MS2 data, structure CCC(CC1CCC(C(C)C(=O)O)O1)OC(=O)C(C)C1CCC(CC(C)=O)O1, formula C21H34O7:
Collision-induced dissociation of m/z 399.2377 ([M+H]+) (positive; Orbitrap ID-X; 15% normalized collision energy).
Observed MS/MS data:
mass_to_charge = [81.0700,95.0856,123.0806,125.0963,127.0755,143.0706,165.0914,181.1228,183.1021,199.1333,201.1126,325.2018,381.2280];
ab = [2,4,9,8,23,17,25,40,65,51,100,2,5];
assignment = ["C6H9+","C7H11+","C8H11O+","C8H13O+","C7H11O2+","C7H11O3+","C10H13O2+","C11H17O2+","C10H15O3+","C11H19O3+","C10H17O4+","C18H29O5+","C21H33O6+"]
